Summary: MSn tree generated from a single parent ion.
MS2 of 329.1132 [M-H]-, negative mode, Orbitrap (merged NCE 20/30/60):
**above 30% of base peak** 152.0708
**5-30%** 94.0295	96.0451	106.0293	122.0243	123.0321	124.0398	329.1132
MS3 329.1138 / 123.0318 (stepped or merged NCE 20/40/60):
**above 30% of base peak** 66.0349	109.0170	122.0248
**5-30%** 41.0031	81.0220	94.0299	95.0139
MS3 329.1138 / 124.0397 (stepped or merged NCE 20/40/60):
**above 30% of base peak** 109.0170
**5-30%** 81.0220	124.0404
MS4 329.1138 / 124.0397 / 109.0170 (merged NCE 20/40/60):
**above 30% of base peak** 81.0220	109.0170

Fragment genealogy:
C17H17N2O5-, minus C11H12NO3 gives C6H5NO2-
C17H17N2O5-, minus C11H11NO3 gives C6H6NO2-, minus CH3 gives C5H3NO2-
FORMULA	C17H18N2O5
SMILES	CCOc1cn(C)c(C(=O)NCc2ccc3c(c2)OCO3)cc1=O
